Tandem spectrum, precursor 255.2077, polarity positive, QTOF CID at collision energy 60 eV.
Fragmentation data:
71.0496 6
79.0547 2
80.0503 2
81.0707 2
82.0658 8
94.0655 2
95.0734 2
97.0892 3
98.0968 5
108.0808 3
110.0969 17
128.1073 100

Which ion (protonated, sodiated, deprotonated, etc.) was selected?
[M+H]+
Note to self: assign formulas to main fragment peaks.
128.1073 C7H14NO+; 110.0969 C7H12N+; 82.0658 C5H8N+
Which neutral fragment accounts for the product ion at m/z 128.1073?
C7H13NO
Elemental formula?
C14H26N2O2
Ring/double-bond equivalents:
3
Substructure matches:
amide, alcohol, tertiary amine, pyrrolidine
Annotation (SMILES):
CC(C(=O)NC1CCCCC1)N1CCC(CO)C1
